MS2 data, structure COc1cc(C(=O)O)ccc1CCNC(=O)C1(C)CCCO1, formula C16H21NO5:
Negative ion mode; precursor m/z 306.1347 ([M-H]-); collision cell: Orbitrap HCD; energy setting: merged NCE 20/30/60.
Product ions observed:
abundant: 220.0979 262.1447 306.1343. less abundant: 41.9981 98.0606 106.0420 118.0413 128.0711.
